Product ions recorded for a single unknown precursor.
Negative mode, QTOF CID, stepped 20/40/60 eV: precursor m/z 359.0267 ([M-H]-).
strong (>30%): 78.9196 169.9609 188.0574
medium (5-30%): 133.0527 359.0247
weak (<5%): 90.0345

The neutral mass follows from [M-H]- as 359.0267 + 1.0073 = 360.0340 Da.
The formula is C14H13BrN6O (+1.5 ppm, RDBE 11).
Candidate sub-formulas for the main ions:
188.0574 C8H6N5O-, loss of C6H6BrN
169.9609 C6H5BrN-, loss of C8H7N5O
133.0527 C6H5N4-, loss of C8H7BrN2O
90.0345 C6H4N-, loss of C8H8BrN5O
78.9196 Br-, loss of C14H12N6O; bromide
Substructure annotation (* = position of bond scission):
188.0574 *C(=O)CNc1ncnc2c1cnn2C
169.9609 *Nc1ccccc1Br
133.0527 *c1ncnc2c1cnn2C
90.0345 *Nc1ccccc1*
Output: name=N-(2-bromophenyl)-2-({1-methyl-1H-pyrazolo[3,4-d]pyrimidin-4-yl}amino)acetamide; formula=C14H13BrN6O; smiles=Cn1ncc2c(NCC(=O)Nc3ccccc3Br)ncnc21
